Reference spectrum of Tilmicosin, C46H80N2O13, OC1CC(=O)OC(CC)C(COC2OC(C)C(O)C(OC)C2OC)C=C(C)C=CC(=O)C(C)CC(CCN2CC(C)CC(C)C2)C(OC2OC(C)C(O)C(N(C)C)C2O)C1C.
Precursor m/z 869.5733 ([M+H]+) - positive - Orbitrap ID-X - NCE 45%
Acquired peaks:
strong (>30%): 88.075 [C4H10NO+] 98.096 [C6H12N+] 116.070 [C5H10NO2+] 126.127 [C8H16N+] 132.102 [C6H14NO2+] 174.112 [C8H16NO3+]
medium (5-30%): 58.065 [C3H8N+] 59.049 [C3H7O+] 73.052 84.080 [C5H10N+] 87.044 [C4H7O2+] 100.075 [C5H10NO+] 101.083 [C5H11NO+] 114.091 [C6H12NO+] 115.099 [C6H13NO+] 156.102 [C8H14NO2+]
